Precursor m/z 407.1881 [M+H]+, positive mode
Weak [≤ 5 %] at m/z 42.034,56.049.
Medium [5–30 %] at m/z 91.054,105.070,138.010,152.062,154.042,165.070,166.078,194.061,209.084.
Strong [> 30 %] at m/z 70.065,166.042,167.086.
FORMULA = C25H27ClN2O
FRAGMENTS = 209.084 C11H14ClN2+; 167.086 C13H11+; 166.078 C13H10+; 166.042 C9H9ClN+; 165.070 C13H9+; 154.042 C8H9ClN+; 138.010 C7H5ClN+; 70.065 C4H8N+
CLASS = Benzene and substituted derivatives / Diphenylmethanes
GROUPS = alcohol, tertiary amine, aniline nitrogen, benzene ring, piperazine, aryl chloride
SMILES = OC(CN1CCN(c2cccc(Cl)c2)CC1)C(c1ccccc1)c1ccccc1
INSTRUMENT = Orbitrap ID-X
COLLISION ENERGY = 60% (normalized)
